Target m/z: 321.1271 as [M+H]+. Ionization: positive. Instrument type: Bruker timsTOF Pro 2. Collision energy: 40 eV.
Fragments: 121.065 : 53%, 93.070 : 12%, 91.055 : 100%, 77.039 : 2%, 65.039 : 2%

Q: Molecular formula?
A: C16H20N2O3S
Q: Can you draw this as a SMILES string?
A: CNS(=O)(=O)c1cccc(CNCc2ccccc2OC)c1
